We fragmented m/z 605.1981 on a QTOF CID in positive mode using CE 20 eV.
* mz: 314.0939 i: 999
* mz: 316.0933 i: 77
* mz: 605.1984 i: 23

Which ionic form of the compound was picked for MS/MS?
[2M+Na]+
Best-fit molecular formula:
C14H17N3O2S
